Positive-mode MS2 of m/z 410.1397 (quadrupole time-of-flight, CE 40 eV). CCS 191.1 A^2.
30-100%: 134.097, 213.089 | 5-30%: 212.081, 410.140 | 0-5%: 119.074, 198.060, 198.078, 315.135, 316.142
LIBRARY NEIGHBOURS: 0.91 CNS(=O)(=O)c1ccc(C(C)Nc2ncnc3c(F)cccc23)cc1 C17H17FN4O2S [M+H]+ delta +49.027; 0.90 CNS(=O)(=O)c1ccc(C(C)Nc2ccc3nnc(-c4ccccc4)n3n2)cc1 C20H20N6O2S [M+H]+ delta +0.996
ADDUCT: [M+H]+
CANDIDATE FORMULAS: C19H19N7O2S (+0.8 ppm), C13H26F3N3O4S2 (+1.8 ppm), C13H19ClF3N9O (-7.1 ppm), C19H24NO7P (+8.3 ppm); 163 CHNOPSFCl formulas within 10 ppm
FORMULA: C19H19N7O2S
FRAGMENTS: 316.142 C18H16N6+; 213.089 C10H9N6+; 198.078 C10H8N5+; 198.060 C9H12NO2S+
SMILES: CNS(=O)(=O)c1ccc(C(C)Nc2ccc3nnc(-c4ccccn4)n3n2)cc1
